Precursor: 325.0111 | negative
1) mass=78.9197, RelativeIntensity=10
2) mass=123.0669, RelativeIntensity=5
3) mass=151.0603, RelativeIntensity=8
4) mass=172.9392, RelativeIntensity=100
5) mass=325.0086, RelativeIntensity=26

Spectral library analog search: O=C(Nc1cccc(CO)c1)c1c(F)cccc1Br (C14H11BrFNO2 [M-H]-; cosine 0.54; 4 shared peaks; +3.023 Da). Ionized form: [M-H]-. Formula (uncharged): C12H12BrFN4O. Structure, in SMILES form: c1nnc(CNC(=O)c2cc(Br)ccc2F)n1CC. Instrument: Bruker timsTOF Pro 2. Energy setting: 20 eV. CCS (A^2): 164.6.
